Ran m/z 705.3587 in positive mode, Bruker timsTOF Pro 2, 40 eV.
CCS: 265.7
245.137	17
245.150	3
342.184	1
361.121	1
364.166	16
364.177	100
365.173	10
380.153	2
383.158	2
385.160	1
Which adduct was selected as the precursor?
[2M+Na]+
Molecular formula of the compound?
C18H23N5O2
Functional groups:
amide, urea, benzene ring, piperidine, pyrazole
Proposed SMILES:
CN(C(=O)C1CCCN(C(=O)Nc2ccccc2)C1)c1cnn(C)c1
